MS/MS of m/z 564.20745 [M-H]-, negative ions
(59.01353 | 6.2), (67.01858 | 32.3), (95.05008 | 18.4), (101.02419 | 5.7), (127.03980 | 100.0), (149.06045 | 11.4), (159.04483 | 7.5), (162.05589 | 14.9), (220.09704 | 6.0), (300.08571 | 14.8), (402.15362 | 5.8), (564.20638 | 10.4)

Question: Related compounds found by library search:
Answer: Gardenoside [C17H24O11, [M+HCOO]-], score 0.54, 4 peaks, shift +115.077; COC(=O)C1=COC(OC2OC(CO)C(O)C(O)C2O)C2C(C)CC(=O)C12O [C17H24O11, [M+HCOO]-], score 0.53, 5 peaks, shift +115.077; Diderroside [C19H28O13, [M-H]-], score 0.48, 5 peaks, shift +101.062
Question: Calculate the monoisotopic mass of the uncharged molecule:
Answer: 565.2159
Question: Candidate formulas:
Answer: C32H31N5O3S (-0.1 ppm), C29H29F2N5O5 (+1.9 ppm), C27H35NO12 (-2.1 ppm), C34H32ClN3O3 (+2.7 ppm); 238 CHNOPSFCl formulas within 5 ppm
Question: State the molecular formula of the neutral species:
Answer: C27H35NO12
Question: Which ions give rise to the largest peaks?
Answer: 300.08571 C16H14NO5-; 162.05589 C9H8NO2-; 127.03980 C6H7O3-; 95.05008 C6H7O-; 67.01858 C4H3O-
Question: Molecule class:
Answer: Terpene glycosides
Question: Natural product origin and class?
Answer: Alkaloids > Tyrosine alkaloids
Question: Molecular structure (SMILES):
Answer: C1(OC2OC=C(C(=O)OC)C(CC3c4cc(O)c(O)cc4CCN3C(C)=O)C2C=C)OC(CO)C(O)C(O)C1O
Question: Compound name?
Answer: Ipecoside
Question: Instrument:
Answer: Orbitrap ID-X
Question: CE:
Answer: NCE 20/30/60 merged
